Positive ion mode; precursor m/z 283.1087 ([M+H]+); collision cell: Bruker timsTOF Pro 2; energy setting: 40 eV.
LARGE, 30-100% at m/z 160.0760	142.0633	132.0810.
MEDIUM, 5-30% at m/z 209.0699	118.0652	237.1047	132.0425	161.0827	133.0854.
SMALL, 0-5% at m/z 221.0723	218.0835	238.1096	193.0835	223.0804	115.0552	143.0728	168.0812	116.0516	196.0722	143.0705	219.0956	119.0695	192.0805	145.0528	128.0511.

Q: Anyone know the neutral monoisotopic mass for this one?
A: 282.1004
Q: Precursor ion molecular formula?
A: C16H15N2O3+
Q: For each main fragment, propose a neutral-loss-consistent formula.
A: 237.1047 C15H13N2O+, 221.0723 C14H9N2O+, 160.0760 C10H10NO+, 132.0810 C9H10N+, 118.0652 C8H8N+
Q: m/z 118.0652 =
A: C8H8N+
Q: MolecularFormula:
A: C16H14N2O3
Q: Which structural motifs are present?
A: carboxylic acid; amide; benzene ring; pyridine
Q: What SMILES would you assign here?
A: CC1Cc2ccccc2N1C(=O)c1ccc(C(=O)O)nc1
